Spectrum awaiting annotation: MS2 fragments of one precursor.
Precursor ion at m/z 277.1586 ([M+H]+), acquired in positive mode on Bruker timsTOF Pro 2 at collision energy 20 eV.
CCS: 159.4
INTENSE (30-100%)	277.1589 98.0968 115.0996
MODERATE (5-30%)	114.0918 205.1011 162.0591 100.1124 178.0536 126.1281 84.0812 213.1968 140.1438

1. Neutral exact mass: 276.1508
2. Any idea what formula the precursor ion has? C12H25N2O3S+
3. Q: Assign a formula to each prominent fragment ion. 205.1011 C8H17N2O2S+; 178.0536 C6H12NO3S+; 162.0591 C6H12NO2S+; 115.0996 C6H13NO+; 114.0918 C6H12NO+; 100.1124 C6H14N+; 98.0968 C6H12N+; 84.0812 C5H10N+
4. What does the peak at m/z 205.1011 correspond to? C8H17N2O2S+
5. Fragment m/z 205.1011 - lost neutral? C4H8O
6. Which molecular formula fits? C12H24N2O3S
7. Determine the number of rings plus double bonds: 2
8. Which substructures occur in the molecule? sulfonamide, morpholine
9. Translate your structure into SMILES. CC1(C)CN(S(=O)(=O)N2CCCCCC2)CCO1
